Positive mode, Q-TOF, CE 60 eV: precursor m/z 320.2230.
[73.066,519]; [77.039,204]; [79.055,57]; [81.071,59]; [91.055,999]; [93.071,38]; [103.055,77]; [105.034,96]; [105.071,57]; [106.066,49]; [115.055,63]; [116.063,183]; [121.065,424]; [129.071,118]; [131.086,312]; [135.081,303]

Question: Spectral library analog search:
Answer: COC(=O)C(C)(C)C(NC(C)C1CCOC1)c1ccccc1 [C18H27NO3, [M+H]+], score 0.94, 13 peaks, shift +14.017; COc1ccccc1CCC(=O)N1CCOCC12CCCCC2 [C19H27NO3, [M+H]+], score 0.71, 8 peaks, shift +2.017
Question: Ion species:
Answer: [M+H]+
Question: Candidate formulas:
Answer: C19H29NO3 (+3.1 ppm), C17H26FN5 (-4.7 ppm), C14H30ClN5O (+5.7 ppm), C13H30N5O2P (+6.3 ppm), C12H26FN7O2 (+7.9 ppm); 10 CHNOPSFCl formulas within 10 ppm
Question: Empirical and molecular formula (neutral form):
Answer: C19H29NO3
Question: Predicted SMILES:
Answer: COC(=O)C(C)(C)C(NC1CCC(OC)CC1)c1ccccc1
